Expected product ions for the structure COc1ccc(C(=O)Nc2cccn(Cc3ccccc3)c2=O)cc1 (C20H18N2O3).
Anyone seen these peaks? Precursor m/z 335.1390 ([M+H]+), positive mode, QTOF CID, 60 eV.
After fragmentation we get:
77.0387 (100), 79.0542 (8), 91.0545 (15), 92.0258 (46), 107.0495 (42), 135.0446 (84)
Ion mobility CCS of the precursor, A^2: 182.3
